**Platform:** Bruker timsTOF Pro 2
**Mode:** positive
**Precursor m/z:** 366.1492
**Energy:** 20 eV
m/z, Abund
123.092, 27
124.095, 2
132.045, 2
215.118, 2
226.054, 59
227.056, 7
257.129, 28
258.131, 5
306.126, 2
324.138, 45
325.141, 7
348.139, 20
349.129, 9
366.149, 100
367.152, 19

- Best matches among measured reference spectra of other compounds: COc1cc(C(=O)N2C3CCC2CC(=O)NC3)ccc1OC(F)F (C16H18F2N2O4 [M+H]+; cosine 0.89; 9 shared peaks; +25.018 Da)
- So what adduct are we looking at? [M+H]+
- So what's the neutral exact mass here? 365.1409
- Possible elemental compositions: C17H23N3O4S (+2.7 ppm), C16H26Cl2FN3O (-4.9 ppm), C12H24ClN7O2S (+5.1 ppm), C14H19N7O5 (-7.8 ppm); 80 CHNOPSFCl formulas within 10 ppm
- Chemical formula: C17H23N3O4S
- Fragment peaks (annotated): 348.139 C17H22N3O3S+; 324.138 C15H22N3O3S+; 257.129 C15H17N2O2+; 226.054 C10H12NO3S+; 123.092 C7H11N2+
- Functional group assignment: amide; lactam; sulfonamide; benzene ring; pyrrolidine
- Compound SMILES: c1(CNS(=O)(=O)CC)ccc(C(=O)N2C3CCC2CC(=O)NC3)cc1
